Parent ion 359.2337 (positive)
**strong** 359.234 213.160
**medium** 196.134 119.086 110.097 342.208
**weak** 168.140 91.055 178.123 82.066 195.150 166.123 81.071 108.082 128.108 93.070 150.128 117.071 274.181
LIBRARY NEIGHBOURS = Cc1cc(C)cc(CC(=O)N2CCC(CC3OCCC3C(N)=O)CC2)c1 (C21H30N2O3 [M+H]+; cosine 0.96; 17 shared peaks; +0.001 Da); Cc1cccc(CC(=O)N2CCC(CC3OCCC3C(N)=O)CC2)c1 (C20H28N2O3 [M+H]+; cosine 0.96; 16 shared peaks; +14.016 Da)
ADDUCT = [M+H]+
FORMULA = C21H30N2O3
FRAGMENTS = 342.208 C21H28NO3+, 213.160 C11H21N2O2+, 196.134 C11H18NO2+, 119.086 C9H11+, 110.097 C7H12N+
DIAGNOSTIC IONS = 91.055 = benzyl/tropylium
GROUPS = amide, benzene ring, piperidine
SMILES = CCc1cccc(CC(=O)N2CCC(CC3OCCC3C(N)=O)CC2)c1
INSTRUMENT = Bruker timsTOF Pro 2
COLLISION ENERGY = 20/40/60 eV combined
CCS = 190.6
